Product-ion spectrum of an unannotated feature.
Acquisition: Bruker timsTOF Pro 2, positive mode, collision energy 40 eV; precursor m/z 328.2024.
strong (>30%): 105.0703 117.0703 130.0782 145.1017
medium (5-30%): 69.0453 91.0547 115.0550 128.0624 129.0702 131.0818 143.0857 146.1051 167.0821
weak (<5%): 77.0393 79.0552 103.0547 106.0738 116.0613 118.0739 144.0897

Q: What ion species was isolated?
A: [M+H]+
Q: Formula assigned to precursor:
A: C19H26N3O2+
Q: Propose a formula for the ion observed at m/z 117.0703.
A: C9H9+
Q: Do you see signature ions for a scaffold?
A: 91.0547 = benzyl/tropylium
Q: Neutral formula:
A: C19H25N3O2
Q: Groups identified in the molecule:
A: secondary amine, benzene ring
Q: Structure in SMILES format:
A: Cc1noc(C2OCCC2CNC2CC(c3ccccc3C)C2)n1
